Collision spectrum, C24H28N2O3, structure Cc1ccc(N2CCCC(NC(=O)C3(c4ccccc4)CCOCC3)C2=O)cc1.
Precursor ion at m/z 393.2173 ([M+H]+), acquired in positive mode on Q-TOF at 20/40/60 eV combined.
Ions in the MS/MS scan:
**Medium, 5-30%** 103.055	105.071	117.071	128.063	143.086	187.124	215.119	375.208
**Strong, >30%** 91.055	131.086	160.113	161.098	205.135	393.218
